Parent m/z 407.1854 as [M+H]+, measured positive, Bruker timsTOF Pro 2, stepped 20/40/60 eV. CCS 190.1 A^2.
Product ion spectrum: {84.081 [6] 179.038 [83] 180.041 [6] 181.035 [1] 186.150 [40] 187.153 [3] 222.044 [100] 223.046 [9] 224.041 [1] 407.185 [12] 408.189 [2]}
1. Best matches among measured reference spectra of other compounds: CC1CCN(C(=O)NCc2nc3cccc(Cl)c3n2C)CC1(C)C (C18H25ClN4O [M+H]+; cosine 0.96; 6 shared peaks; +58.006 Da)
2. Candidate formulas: C20H27ClN4O3 (+2.4 ppm), C11H32ClN8O2PS (-3.4 ppm), C15H25ClF2N8O (-6.6 ppm); 133 CHNOPSFCl formulas within 10 ppm
3. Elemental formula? C20H27ClN4O3
4. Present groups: urea, benzene ring, piperidine, imidazole, aryl chloride
5. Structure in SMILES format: Cn1c(CNC(=O)N2CCC(OCC3CCOC3)CC2)nc2cccc(Cl)c21
